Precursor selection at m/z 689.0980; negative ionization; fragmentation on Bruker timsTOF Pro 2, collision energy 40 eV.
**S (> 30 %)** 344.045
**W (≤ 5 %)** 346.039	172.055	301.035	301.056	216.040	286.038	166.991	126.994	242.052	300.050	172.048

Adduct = [2M-H]-
Neutral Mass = 345.0516
Formula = C16H12ClN3O4
Smiles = O=C(COc1ccc(Cl)cc1)Nc1cccc(-c2noc(=O)[nH]2)c1
